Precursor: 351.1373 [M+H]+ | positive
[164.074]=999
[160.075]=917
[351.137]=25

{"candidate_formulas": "C17H22N2O4S (0.0 ppm), C12H23ClN6O2S (+2.4 ppm), C20H21F3S (-4.5 ppm); 43 CHNOPSFCl formulas within 5 ppm", "formula": "C17H22N2O4S", "smiles": "COc1ccc2[nH]cc(CC(=O)N3CCC(CS(C)(=O)=O)C3)c2c1", "instrument": "Orbitrap ID-X", "collision_energy": "NCE 30%"}
